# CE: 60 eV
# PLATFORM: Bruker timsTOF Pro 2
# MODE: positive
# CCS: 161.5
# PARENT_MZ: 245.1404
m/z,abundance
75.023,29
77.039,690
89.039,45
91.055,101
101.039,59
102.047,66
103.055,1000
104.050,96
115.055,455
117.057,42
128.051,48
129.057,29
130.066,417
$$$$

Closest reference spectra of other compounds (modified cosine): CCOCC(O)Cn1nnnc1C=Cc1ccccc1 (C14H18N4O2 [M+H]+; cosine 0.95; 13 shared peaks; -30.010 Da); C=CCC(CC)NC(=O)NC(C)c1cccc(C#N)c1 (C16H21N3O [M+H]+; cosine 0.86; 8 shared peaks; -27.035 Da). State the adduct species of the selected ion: [M+H]+. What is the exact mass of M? 244.1324. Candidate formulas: C5H18ClFN8 (+1.7 ppm), C13H16N4O (+2.9 ppm), C8H16F4N4 (+8.3 ppm); 9 CHNOPSFCl formulas within 10 ppm. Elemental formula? C13H16N4O. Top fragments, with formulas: 103.055 C8H7+; 91.055 C7H7+; 77.039 C6H5+. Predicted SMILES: CC(C)(O)Cn1nnnc1C=Cc1ccccc1.
